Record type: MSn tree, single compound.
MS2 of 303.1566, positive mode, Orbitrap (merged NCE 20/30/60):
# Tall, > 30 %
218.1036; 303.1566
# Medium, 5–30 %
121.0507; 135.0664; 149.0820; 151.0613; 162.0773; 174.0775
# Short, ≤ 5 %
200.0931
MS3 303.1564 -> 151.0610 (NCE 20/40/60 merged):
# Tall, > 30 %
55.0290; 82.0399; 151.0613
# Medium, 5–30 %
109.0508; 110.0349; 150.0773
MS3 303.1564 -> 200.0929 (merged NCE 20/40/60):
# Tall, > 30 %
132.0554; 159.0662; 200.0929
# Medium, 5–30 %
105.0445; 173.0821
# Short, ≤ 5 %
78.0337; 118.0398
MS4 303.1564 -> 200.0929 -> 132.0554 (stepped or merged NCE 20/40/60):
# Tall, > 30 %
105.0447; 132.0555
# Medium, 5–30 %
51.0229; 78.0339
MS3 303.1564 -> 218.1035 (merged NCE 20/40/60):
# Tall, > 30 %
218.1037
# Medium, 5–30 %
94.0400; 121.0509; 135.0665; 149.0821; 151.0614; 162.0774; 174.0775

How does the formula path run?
C14H19N6O2+ -(C4H9NO2)-> C10H10N5+
C14H19N6O2+ -(C4H7NO)-> C10H12N5O+
Anyone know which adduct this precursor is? [M+H]+
Which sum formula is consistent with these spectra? C14H18N6O2
Deduced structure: c1(N2CCOC(C(=O)NC3CC3)C2)nccn2c(C)nnc12
